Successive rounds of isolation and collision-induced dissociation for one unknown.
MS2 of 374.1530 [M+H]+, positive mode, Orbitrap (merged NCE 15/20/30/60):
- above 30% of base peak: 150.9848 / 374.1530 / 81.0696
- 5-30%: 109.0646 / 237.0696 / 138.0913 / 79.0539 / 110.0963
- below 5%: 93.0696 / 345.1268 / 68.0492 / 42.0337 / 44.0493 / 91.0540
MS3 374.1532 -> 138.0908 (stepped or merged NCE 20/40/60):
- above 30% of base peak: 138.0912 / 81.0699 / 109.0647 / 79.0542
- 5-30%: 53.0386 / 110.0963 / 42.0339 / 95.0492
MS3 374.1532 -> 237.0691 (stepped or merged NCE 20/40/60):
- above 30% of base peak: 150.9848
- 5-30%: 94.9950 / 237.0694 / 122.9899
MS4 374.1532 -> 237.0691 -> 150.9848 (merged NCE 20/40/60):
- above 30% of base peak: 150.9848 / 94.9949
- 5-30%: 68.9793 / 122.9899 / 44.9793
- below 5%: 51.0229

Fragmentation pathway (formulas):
C19H24N3O3S+ -(C11H12N2O2S)-> C8H12NO+
C19H24N3O3S+ -(C8H11NO)-> C11H13N2O2S+ -(C4H10N2)-> C7H3O2S+
Formula: C19H23N3O3S
Smiles: O=C(c1cc2occc2s1)N1CCN(C(=O)C2CC23CCNCC3)CC1
